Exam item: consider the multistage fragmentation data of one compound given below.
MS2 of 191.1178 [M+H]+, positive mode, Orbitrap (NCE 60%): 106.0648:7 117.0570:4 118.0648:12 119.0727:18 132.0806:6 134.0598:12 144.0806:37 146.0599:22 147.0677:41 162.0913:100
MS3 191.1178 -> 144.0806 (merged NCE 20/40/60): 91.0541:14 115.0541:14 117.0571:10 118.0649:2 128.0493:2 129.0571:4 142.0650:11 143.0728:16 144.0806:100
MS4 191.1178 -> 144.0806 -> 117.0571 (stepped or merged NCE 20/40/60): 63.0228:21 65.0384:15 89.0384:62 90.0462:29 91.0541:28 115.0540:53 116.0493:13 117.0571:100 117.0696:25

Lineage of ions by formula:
C11H15N2O+ -(CH5NO)-> C10H10N+ -(C2H3)-> C8H7N+
Formula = C11H14N2O
Smiles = c1cnc2c(c1)COC21CCNCC1
Name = 5H-Spiro[furo[3,4-b]pyridine-7,4'-piperidine]
